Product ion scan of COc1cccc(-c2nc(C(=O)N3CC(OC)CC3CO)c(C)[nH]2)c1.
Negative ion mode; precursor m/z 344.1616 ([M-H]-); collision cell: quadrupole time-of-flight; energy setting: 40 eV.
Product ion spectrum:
172.064 87 C10H8N2O-
173.072 23 C10H9N2O-
186.080 28 C11H10N2O-
187.088 100 C11H11N2O-
200.058 24 C11H8N2O2-
266.093 31 C15H12N3O2-
267.101 38
268.109 47 C15H14N3O2-
282.125 48 C16H16N3O2-
298.119 62 C16H16N3O3-
312.134 35 C17H18N3O3-
344.161 36 C18H22N3O4-
